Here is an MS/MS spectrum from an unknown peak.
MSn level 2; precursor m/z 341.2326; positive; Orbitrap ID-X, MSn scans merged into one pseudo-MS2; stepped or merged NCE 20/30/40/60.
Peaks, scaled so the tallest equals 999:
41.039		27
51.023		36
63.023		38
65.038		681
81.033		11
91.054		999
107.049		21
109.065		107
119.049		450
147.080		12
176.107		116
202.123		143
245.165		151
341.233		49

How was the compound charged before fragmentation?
[M+H]+
Formula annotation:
C20H28N4O
What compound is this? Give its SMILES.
Cc1cc(C)n(CCN2CCCN(C(=O)c3ccccc3C)CC2)n1
